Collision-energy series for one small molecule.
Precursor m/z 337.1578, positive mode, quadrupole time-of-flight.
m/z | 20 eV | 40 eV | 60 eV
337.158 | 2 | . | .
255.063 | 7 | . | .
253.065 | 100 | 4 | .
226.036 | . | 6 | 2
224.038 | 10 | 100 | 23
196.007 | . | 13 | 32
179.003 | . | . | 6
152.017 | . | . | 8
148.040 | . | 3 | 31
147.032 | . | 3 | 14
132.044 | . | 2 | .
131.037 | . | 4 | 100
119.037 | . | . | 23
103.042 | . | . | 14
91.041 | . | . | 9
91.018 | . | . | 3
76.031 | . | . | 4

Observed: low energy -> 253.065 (C11H13N2O3S+) base peak; high energy -> 131.037 (C8H5NO+) base peak.
adduct: [M+H]+
fragments: 253.065 C11H13N2O3S+; 224.038 C10H10NO3S+; 196.007 C8H6NO3S+; 131.037 C8H5NO+; 119.037 C7H5NO+; 103.042 C7H5N+
formula: C17H24N2O3S
name: 5-(ethanesulfonyl)-2-[(2,2,3,3-tetramethylazetidin-1-yl)methyl]-1,3-benzoxazole
smiles: CCS(=O)(=O)c1ccc2oc(CN3CC(C)(C)C3(C)C)nc2c1
